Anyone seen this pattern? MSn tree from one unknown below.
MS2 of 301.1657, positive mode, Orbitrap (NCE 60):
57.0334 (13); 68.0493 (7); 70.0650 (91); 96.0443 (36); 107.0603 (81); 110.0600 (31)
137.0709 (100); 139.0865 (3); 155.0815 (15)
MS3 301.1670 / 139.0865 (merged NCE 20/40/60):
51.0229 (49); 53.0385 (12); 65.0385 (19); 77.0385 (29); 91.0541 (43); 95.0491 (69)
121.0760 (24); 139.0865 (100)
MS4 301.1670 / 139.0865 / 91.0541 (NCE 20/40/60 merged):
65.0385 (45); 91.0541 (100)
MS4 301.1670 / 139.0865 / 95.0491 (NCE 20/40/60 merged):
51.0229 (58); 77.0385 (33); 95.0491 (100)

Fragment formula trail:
C16H21N4O2+, minus C9H10N2O gives C7H11N2O+, minus H4N2O gives C7H7+
C16H21N4O2+, minus C9H10N2O gives C7H11N2O+, minus CH4N2 gives C6H7O+
Determine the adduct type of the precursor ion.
[M+H]+
Which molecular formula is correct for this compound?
C16H20N4O2
Propose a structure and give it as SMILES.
c1cncc(OC2CCN(Cc3n[nH]c4c3COCC4)C2)c1
